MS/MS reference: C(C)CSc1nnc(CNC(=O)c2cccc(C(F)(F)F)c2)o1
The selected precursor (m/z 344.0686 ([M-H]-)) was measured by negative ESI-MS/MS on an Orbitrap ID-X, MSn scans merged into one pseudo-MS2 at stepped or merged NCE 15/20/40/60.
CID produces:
strong (>30%): 143.0280 [C5H7N2OS-] 75.0273 [C3H7S-] 41.9982 [CNO-]
medium (5-30%): 344.0690 [C14H13F3N3O2S-] 227.0433 226.0355
weak (<5%): 177.0497 85.0110 45.9881 [CH2S-]
